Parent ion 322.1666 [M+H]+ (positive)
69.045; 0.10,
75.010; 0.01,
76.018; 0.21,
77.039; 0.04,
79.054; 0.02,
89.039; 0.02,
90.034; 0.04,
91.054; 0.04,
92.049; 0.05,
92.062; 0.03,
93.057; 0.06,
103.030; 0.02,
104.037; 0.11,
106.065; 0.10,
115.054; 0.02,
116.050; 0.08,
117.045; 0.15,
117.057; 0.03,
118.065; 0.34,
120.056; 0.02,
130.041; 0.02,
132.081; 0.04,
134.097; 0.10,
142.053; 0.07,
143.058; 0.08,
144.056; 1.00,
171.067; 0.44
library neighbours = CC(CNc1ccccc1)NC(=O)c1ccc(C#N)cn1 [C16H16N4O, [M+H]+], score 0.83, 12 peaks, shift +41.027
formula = C18H19N5O
precursor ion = C18H20N5O+
groups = amide; aniline nitrogen; benzene ring; pyridine; pyrazole
smiles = CC(CNc1ccccc1)NC(=O)c1cc(-n2cccn2)ccn1
instrument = Bruker timsTOF Pro 2
collision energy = 60 eV
ccs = 182.2
